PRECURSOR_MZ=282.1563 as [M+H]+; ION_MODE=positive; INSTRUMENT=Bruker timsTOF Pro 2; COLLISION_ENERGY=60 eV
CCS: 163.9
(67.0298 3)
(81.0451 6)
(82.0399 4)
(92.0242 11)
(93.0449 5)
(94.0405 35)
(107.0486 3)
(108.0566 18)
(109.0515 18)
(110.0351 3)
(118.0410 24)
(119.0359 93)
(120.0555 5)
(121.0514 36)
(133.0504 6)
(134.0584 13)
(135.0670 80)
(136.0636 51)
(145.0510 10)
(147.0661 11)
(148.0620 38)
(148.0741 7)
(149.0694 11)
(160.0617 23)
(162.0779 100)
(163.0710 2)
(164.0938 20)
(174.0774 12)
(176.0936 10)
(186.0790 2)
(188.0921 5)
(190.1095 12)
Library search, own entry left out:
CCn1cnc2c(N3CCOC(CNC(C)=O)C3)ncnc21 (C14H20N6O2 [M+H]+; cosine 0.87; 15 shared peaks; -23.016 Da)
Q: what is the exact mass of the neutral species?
281.1488
Anyone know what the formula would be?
C12H19N5O3
Major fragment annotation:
162.0779 C7H8N5+, 148.0620 C6H6N5+, 136.0636 C5H6N5+, 135.0670 C6H7N4+, 119.0359 C5H3N4+
Best-matching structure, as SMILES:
CCN(CCO)c1ncnc2c1ncn2CC(O)CO
